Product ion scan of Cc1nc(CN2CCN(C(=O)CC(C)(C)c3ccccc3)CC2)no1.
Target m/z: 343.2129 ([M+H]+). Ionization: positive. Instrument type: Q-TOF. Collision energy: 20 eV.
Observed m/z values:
# s (>30%)
183.125 [C8H15N4O+], 259.181 [C16H23N2O+], 343.213 [C19H27N4O2+]
# m (5-30%)
99.092 [C5H11N2+], 119.086 [C9H11+]
